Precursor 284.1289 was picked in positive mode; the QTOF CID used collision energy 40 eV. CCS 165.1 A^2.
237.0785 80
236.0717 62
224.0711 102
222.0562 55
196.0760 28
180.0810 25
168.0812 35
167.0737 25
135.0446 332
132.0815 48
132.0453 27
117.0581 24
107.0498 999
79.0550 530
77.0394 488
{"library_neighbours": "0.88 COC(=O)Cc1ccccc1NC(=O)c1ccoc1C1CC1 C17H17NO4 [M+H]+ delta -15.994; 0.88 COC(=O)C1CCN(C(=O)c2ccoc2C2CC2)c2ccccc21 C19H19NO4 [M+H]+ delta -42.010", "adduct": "[M+H]+", "neutral_mass": "283.1208", "formula": "C17H17NO3", "fragments": "237.0785 C15H11NO2+, 236.0717 C15H10NO2+, 224.0711 C14H10NO2+, 222.0562 C14H8NO2+, 135.0446 C8H7O2+, 107.0498 C7H7O+, 79.0550 C6H7+, 77.0394 C6H5+", "name": "[1-(2-cyclopropylfuran-3-carbonyl)-2,3-dihydro-1H-indol-2-yl]methanol", "smiles": "C1c2ccccc2N(C(=O)c2ccoc2C2CC2)C1CO"}
